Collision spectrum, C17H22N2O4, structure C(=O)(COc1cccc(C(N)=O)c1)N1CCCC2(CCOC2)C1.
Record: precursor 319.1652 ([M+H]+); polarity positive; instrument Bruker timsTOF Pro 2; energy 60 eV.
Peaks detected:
abundant, >30%: [77.039 [C6H5+] / 79.054 [C6H7+] / 140.108 [C8H14NO+] / 105.034 [C7H5O+] / 96.081 [C6H10N+] / 84.081 [C5H10N+] / 110.097 [C7H12N+]]
less abundant, 5-30%: [107.049 [C7H7O+]]
